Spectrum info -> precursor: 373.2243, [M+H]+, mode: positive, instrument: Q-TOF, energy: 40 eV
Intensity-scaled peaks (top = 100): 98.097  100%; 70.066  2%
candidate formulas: C17H35ClF2N2S (-2.0 ppm), C20H28N4O3 (+2.4 ppm), C17H29F5N2O (-8.0 ppm); 49 CHNOPSFCl formulas within 10 ppm
formula: C20H28N4O3
fragments: 98.097 C6H12N+
smiles: c1(NC(=O)C2(C)CCNC2=O)ccc(C)c(NC(=O)CN2CCCCC2)c1
name: 3-methyl-N-{4-methyl-3-[2-(piperidin-1-yl)acetamido]phenyl}-2-oxopyrrolidine-3-carboxamide
